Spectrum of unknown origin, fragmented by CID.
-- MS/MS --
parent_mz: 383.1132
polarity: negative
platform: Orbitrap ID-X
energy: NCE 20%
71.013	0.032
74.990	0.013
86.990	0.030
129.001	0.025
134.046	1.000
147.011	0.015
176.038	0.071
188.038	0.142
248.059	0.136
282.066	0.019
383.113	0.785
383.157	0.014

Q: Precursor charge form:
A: [M-H]-
Q: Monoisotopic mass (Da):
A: 384.1216
Q: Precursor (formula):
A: C14H19N6O5S-
Q: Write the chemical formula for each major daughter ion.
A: 71.013 C3H3O2-
Q: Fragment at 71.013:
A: C3H3O2-
Q: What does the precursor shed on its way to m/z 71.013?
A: C11H16N6O3S
Q: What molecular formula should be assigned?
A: C14H20N6O5S
Q: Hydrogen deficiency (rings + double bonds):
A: 8
Q: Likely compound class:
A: Nucleosides, nucleotides, and analogues > 5-deoxyribonucleosides > 5-deoxy-5-thionucleosides
Q: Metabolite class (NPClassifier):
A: Carbohydrates > Nucleosides
Q: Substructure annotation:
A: carboxylic acid, alcohol, primary amine, thioether, imidazole, pyrimidine
Q: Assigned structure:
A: Nc1ncnc2c1ncn2C1OC(CSCCC(N)C(=O)O)C(O)C1O
Q: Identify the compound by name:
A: S-adenosylhomocysteine
